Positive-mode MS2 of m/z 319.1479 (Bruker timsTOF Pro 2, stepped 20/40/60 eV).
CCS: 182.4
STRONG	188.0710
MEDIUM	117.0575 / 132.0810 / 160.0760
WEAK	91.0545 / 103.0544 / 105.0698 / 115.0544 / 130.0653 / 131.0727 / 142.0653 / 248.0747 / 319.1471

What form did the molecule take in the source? [M+H]+
What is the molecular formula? C17H22N2O2S
Any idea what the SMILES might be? CCCC1SCCN1C(=O)c1ccc2c(c1)CCC(=O)N2C
